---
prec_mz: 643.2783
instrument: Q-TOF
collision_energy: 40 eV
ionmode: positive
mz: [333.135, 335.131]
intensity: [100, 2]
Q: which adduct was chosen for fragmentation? [2M+Na]+
Calculate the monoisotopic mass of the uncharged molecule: 310.1448
From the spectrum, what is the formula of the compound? C16H23ClN2O2
